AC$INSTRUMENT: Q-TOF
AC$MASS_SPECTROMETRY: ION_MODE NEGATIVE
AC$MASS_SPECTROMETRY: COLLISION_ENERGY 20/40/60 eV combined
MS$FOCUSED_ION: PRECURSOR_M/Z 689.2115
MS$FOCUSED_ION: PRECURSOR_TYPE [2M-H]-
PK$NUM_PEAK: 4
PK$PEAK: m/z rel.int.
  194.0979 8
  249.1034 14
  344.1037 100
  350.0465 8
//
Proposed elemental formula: C15H15F4N3O2. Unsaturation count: 8. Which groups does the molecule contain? amide; benzene ring; trifluoromethyl; aryl fluoride. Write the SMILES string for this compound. CC(CC(=O)NCc1nc(C(F)(F)F)no1)Cc1cccc(F)c1.
